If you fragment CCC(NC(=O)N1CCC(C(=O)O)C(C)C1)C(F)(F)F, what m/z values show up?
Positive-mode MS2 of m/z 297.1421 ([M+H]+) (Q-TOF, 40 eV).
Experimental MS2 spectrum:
strong (>30%): 98.097 [C6H12N+] 126.092 [C7H12NO+]
medium (5-30%): 69.071 [C5H9+] 70.066 [C4H8N+] 81.071 [C6H9+] 91.036 [C4H5F2+] 93.058 108.082 124.077 144.103 [C7H14NO2+]
weak (<5%): 83.050 [C5H7O+] 96.082 [C6H10N+]
